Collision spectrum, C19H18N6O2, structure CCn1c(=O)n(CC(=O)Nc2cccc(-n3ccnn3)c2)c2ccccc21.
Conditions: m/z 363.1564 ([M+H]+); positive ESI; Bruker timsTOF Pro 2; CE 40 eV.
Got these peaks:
119.061  21; 145.077  2; 147.056  20; 147.093  5; 175.087  100
Collision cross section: 197.6
